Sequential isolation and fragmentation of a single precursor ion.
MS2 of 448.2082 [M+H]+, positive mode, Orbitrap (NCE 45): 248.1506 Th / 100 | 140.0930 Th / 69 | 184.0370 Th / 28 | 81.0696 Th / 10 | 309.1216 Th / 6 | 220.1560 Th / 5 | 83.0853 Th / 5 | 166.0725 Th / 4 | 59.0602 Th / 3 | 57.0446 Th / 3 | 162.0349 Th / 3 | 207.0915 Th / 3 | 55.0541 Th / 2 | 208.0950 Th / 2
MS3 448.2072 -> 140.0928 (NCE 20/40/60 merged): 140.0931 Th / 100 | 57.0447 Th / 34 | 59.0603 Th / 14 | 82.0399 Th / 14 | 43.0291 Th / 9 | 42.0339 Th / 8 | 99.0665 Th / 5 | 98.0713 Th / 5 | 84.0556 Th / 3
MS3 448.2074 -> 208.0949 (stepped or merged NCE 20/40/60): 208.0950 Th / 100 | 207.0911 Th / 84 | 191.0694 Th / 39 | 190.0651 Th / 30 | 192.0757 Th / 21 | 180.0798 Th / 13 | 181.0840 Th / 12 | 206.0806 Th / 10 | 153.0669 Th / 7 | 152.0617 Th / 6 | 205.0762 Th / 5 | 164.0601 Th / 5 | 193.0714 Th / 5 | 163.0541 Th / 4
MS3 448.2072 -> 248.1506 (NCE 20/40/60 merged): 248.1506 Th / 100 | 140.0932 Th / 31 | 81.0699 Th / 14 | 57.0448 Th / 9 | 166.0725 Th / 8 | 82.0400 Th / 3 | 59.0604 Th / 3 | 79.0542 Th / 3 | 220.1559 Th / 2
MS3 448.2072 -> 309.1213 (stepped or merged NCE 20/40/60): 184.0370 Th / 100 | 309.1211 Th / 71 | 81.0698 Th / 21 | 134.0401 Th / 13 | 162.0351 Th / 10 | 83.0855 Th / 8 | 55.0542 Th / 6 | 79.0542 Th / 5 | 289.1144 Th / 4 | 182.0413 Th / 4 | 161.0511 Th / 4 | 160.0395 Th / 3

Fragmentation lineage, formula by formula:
C21H25F3N7O+ -(C16H15F3N2O)-> C5H10N5+
C21H25F3N7O+ -(C9H7F3N2)-> C12H18N5O+
C21H25F3N7O+ -(C5H9N5)-> C16H16F3N2O+
Q: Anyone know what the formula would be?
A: C21H24F3N7O
Q: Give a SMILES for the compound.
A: CNc1nc(C)nc(NC2CCCC(C(=O)NCc3ccc(C#N)cc3C(F)(F)F)C2)n1
